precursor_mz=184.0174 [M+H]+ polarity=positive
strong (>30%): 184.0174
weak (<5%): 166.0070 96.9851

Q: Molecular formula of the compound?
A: C6H5N3O2S
Q: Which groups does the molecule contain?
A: carboxylic acid, imidazole
Q: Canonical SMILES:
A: C(=O)(O)c1cn2nc(C)sc2n1
Q: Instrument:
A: Orbitrap ID-X
Q: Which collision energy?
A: 20% (normalized)
